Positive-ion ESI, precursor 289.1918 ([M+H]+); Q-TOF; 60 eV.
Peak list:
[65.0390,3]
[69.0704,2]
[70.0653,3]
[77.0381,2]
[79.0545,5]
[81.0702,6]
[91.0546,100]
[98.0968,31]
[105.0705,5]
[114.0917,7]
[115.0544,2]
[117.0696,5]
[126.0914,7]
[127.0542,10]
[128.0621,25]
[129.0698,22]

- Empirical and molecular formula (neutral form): C17H24N2O2
- Compound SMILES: CC1CCC(C(N)=O)CN1C(=O)CCCc1ccccc1
